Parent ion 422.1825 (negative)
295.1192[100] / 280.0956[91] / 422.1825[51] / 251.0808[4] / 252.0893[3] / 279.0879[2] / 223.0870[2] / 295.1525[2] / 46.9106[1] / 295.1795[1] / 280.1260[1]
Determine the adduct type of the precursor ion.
[M-H]-
What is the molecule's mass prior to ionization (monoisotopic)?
423.1907
Best-fit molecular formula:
C22H25N5O4
Main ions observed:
295.1192 C16H15N4O2-, 252.0893 C13H10N5O-
From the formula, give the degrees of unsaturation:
13
SMILES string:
COc1ccc(-c2cc3nc4c(c(=O)n3[nH]2)CCN(C(=O)NCC2CCCO2)C4)cc1
Which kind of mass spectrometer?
Orbitrap ID-X
Which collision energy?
stepped or merged NCE 20/45/60
